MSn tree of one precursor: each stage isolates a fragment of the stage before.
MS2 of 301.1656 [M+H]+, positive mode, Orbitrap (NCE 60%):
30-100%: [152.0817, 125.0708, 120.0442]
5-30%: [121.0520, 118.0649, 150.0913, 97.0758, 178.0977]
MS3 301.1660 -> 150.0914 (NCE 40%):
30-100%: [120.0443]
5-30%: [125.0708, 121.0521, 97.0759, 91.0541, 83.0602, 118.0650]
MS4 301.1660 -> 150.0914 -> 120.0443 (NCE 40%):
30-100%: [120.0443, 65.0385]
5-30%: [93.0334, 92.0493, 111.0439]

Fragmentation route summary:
C16H21N4O2+ -(C7H9N3O)-> C9H12NO+ -(C2H6)-> C7H6NO+
{"formula": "C16H20N4O2", "smiles": "COc1ccccc1N1CCN(c2nccn(C)c2=O)CC1", "name": "3-[4-(2-methoxyphenyl)piperazin-1-yl]-1-methyl-1,2-dihydropyrazin-2-one"}
